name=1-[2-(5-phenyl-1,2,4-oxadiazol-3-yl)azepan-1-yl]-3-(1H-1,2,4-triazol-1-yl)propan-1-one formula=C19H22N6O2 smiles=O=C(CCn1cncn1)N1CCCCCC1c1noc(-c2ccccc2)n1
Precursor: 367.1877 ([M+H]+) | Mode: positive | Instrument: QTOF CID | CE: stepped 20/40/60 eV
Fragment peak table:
[77.0400,11] (C6H5+)
[98.0974,30] (C6H12N+)
[105.0345,42] (C7H5O+)
[124.0516,43] (C5H6N3O+)
[152.1079,11] (C9H14NO+)
[176.1190,3] (C10H14N3+)
[244.1455,7] (C14H18N3O+)
[252.1506,5] (C16H18N3+)
[270.1245,2] (C15H16N3O2+)
[280.1457,6] (C17H18N3O+)
[298.1560,100] (C17H20N3O2+)
[349.1786,3] (C19H21N6O+)
[367.1883,88] (C19H23N6O2+)
CCS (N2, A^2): 189.3
